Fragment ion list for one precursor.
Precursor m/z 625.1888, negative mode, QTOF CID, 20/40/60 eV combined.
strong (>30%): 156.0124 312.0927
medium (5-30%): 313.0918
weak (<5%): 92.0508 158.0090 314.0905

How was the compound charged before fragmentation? [2M-H]-
Write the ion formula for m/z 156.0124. C6H6NO2S-
Assigned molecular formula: C14H19NO5S
Ring/double-bond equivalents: 6
Notes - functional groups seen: carboxylic acid; sulfonamide; benzene ring
Top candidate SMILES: O=C(O)C(CNS(=O)(=O)c1ccccc1)C1CCOCC1
